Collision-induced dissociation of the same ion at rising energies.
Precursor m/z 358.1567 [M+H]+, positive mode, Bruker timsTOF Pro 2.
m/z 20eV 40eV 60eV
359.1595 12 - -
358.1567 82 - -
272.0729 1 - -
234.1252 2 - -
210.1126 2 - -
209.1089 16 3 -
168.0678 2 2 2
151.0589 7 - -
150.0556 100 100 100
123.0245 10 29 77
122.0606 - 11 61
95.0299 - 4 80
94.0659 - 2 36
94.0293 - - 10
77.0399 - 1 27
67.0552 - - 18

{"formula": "C19H20FN3O3", "smiles": "CCc1c[nH]c(=O)c(C(=O)N2CCN(C(=O)c3ccc(F)cc3)CC2)c1"}
